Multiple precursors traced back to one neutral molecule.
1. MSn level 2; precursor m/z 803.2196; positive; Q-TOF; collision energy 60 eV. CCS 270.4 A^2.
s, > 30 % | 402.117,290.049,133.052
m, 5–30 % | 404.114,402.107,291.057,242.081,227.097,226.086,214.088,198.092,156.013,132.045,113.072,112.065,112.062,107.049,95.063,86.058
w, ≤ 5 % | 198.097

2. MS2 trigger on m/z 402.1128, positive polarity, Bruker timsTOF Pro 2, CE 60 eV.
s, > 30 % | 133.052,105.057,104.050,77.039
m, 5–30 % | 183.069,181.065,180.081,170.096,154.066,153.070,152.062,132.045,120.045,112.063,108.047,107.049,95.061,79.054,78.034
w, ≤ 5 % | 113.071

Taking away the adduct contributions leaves 401.1062 from 803.2196 as [2M+H]+; 401.1055 from 402.1128 as [M+H]+.
- Write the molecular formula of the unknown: C19H19N3O5S
- What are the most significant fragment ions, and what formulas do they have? from the [2M+H]+ precursor, 290.049 C14H12NO4S+, 198.092 C13H12NO+, 132.045 C8H6NO+, 113.072 C5H9N2O+, 107.049 C7H7O+
- Structure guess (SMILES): Cc1noc(NS(=O)(=O)c2ccc(NC(=O)COc3ccccc3)cc2)c1C
- Name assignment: N-{4-[(3,4-dimethyl-1,2-oxazol-5-yl)sulfamoyl]phenyl}-2-phenoxyacetamide
